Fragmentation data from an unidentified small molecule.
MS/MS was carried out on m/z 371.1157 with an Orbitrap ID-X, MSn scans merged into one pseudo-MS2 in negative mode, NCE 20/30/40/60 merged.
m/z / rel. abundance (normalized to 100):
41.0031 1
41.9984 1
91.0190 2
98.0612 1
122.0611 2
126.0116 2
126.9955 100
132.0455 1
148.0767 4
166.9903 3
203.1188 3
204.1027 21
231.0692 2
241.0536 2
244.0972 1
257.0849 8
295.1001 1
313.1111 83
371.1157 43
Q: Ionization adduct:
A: [M-H]-
Q: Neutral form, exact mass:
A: 372.1241
Q: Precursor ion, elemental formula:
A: C20H20ClN2O3-
Q: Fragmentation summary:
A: 313.1111 C18H18ClN2O-, 257.0849 C15H14ClN2-, 204.1027 C12H14NO2-, 203.1188 C12H15N2O-, 148.0767 C9H10NO-, 126.9955 C6H4ClO-
Q: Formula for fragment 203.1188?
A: C12H15N2O-
Q: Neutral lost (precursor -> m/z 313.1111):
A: C2H2O2
Q: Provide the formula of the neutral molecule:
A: C20H21ClN2O3
Q: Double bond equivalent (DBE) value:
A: 11
Q: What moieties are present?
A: amide; lactam; benzene ring; aryl chloride
Q: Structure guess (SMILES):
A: Cc1ccc(NC(=O)COc2ccc(Cl)cc2)cc1N1CCCCC1=O
